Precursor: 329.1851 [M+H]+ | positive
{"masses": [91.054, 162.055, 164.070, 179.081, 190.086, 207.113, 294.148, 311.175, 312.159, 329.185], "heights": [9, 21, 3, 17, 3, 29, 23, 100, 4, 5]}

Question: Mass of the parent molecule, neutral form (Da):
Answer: 328.1787
Question: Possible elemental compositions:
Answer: C19H24N2O3 (-2.6 ppm), C11H26ClFN6O2 (-3.5 ppm), C13H29ClN2O5 (+4.0 ppm), C12H24N8OS (-4.7 ppm); 18 CHNOPSFCl formulas within 5 ppm
Question: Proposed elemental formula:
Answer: C19H24N2O3
Question: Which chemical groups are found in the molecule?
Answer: amide; phenol; alcohol; secondary amine; benzene ring
Question: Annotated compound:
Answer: labetalol
Question: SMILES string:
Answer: CC(CCc1ccccc1)NCC(O)c1ccc(O)c(C(N)=O)c1
Question: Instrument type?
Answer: Orbitrap ID-X
Question: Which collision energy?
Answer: 20% (normalized)
